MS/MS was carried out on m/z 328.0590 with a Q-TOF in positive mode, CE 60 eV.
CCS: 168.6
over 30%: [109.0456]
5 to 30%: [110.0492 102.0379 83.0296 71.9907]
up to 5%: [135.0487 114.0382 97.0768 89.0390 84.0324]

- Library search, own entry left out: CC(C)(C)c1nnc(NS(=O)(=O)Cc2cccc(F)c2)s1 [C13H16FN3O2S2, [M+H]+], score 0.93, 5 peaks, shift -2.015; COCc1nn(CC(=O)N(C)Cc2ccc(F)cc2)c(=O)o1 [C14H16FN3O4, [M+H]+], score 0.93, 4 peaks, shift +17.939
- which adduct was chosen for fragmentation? [M+H]+
- What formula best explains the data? C13H14FN3O2S2
- Key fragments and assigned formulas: 109.0456 C7H6F+
- Which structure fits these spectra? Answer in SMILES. Fc1cccc(CS(=O)(=O)c2nnc(N3CCCC3)s2)c1
